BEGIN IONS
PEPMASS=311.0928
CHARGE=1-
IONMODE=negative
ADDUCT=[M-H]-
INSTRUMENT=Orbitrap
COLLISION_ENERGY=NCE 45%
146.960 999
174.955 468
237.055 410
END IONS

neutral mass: 312.0998
formula: C18H16O5
precursor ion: C18H15O5-
